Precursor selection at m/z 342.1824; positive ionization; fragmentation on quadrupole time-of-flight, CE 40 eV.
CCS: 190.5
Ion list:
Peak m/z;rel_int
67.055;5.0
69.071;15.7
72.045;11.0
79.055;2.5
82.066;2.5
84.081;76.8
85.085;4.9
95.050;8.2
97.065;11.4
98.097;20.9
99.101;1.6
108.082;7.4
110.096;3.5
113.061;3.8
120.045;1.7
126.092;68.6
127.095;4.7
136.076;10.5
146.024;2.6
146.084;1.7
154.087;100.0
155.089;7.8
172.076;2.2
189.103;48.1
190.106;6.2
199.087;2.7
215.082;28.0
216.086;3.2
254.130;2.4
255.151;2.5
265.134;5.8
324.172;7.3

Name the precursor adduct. [M+H]+
Monoisotopic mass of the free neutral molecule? 341.1739
Candidate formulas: C19H23N3O3 (+3.5 ppm), C19H23F4N (-4.5 ppm), C16H24F5NO (-7.9 ppm), C9H27N9OS2 (-8.4 ppm), C12H28FN5OS2 (+9.4 ppm); 41 CHNOPSFCl formulas within 10 ppm
What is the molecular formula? C19H23N3O3
What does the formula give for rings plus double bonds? 10
Present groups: amide; lactam; benzene ring
Compound: N-[3-(4,5-dimethyl-1,3-oxazol-2-yl)phenyl]-1-methyl-2-oxoazepane-3-carboxamide
Structural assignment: Cc1nc(-c2cccc(NC(=O)C3CCCCN(C)C3=O)c2)oc1C
